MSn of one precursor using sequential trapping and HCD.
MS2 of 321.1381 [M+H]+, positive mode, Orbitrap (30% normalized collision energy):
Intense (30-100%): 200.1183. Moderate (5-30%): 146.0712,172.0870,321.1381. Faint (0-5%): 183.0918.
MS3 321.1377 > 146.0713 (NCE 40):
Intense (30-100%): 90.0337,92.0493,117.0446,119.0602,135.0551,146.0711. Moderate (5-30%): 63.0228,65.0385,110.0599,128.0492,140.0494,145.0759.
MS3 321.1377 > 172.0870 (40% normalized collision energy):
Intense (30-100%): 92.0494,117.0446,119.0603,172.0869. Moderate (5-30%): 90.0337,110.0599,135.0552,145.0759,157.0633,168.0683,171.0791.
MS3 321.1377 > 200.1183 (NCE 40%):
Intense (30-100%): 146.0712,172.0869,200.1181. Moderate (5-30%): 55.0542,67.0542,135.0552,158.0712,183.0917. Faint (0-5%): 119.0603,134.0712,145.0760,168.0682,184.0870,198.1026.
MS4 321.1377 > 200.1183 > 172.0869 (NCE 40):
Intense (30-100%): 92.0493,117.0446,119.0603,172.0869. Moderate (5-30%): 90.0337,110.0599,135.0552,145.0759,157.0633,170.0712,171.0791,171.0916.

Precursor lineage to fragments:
C15H21N4O2S+ -(C7H13NO2S)-> C8H8N3+
C15H21N4O2S+ -(C5H11NO2S)-> C10H10N3+
C15H21N4O2S+ -(C3H7NO2S)-> C12H14N3+ -(C2H4)-> C10H10N3+
Empirical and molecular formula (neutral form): C15H20N4O2S
Name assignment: N-[1-(3-cyano-6-methylpyridin-2-yl)piperidin-3-yl]cyclopropanesulfonamide
Canonical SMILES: c1cc(C)nc(N2CCCC(NS(=O)(=O)C3CC3)C2)c1C#N
